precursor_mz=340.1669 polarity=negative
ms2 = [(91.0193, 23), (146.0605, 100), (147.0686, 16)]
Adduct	[M-H]-
Formula	C19H23N3O3
Fragments	147.0686 C9H9NO-; 146.0605 C9H8NO-; 91.0193 C6H3O-
Smiles	COc1ccc2c(c1)CCCN2C(=O)c1n[nH]c2c1CC(C)OC2C
Instrument	Bruker timsTOF Pro 2
Collision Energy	60 eV
Ccs	191.4
